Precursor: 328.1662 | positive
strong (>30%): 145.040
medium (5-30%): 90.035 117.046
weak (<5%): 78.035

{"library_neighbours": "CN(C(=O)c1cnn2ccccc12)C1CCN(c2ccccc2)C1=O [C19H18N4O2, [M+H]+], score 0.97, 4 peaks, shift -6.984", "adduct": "[M+H]+", "formula": "C18H21N3O3", "smiles": "COC(=O)C12CCCCC1CN(C(=O)c1cnn3ccccc13)C2", "instrument": "Bruker timsTOF Pro 2", "collision_energy": "60 eV", "ccs": "177.1"}
